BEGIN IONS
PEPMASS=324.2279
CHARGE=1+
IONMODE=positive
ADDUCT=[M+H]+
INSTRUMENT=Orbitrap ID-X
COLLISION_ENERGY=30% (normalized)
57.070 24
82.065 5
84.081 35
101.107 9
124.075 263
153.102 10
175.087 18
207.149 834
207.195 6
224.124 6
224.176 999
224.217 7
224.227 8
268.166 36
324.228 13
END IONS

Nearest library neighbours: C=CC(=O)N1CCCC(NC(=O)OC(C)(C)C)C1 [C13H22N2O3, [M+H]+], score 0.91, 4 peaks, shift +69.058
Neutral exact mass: 323.2209
Give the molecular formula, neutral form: C17H29N3O3
Suggested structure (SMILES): CC(C)c1ocnc1CN1CCC(NC(=O)OC(C)(C)C)CC1
